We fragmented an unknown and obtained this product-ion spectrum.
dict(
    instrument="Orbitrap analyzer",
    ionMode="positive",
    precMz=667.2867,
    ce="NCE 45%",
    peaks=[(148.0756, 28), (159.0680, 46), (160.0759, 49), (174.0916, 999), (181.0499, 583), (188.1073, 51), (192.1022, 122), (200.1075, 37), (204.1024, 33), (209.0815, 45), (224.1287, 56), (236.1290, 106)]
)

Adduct [M+H]+ -> M = 667.2867 - 1.0073 = 666.2794 Da
437 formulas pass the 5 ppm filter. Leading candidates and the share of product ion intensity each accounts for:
C32H42F3N4O6P 0.0 ppm, 100%
C31H39ClN10O5 +0.1 ppm, 100%
C28H42N8O9S -0.2 ppm, 100%
C30H39N10O6P +0.4 ppm, 100%
C35H42N2O11 +0.8 ppm, 100%
Fragment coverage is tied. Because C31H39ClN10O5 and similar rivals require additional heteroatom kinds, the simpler C35H42N2O11 is chosen (+0.8 ppm; RDBE 16).
Diagnostic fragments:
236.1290 C13H18NO3+, loss of C22H25NO8
224.1287 C12H18NO3+, loss of C23H25NO8
209.0815 C11H13O4+, loss of C24H30N2O7
192.1022 C11H14NO2+, loss of C24H29NO9
188.1073 C12H14NO+, loss of C23H29NO10
181.0499 C9H9O4+, loss of C26H34N2O7
174.0916 C11H12NO+, loss of C24H31NO10
160.0759 C10H10NO+, loss of C25H33NO10
159.0680 C10H9NO+, loss of C25H34NO10
Fragment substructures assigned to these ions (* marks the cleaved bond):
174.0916 *CCc1c(*)[nH]c2cc(OC)ccc12
160.0759 *Cc1c(*)[nH]c2cc(OC)ccc12
159.0680 *Cc1c(*)[nH]c2cc(OC)ccc12
The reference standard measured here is syrosingopine, C35H42N2O11, CCOC(=O)Oc1c(OC)cc(C(=O)OC2CC3CN4CCc5c([nH]c6cc(OC)ccc56)C4CC3C(C(=O)OC)C2OC)cc1OC.
Chemical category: Alkaloids and derivatives / Yohimbine alkaloids
